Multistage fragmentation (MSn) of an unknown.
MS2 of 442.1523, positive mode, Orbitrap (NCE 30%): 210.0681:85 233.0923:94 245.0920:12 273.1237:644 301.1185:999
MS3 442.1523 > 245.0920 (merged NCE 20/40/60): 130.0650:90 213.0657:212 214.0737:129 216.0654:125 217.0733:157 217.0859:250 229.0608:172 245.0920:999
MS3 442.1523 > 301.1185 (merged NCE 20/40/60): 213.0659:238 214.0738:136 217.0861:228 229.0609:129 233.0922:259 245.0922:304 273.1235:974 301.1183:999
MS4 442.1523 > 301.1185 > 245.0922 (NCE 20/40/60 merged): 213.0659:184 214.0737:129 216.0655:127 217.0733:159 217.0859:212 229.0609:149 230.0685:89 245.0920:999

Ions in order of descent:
C23H25ClN3O4+ -(C10H12ClNO)-> C13H13N2O3+
C23H25ClN3O4+ -(C7H8ClN)-> C16H17N2O4+ -(C3H4O)-> C13H13N2O3+
adduct	[M+H]+
formula	C23H24ClN3O4
smiles	COc1ccc(-c2ccc(=O)n(CCCC(=O)Nc3cccc(Cl)c3C)n2)cc1OC
